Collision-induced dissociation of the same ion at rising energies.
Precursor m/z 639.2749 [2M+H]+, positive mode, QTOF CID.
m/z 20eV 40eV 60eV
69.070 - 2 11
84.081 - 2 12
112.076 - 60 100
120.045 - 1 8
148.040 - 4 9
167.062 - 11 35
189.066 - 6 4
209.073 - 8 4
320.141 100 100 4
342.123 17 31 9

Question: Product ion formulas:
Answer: 112.076 C6H10NO+; 84.081 C5H10N+; 69.070 C5H9+
Question: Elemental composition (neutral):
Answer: C16H18FN3O3
Question: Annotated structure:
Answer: O=C1CCCCC(Cc2nc(COc3ccccc3F)no2)N1
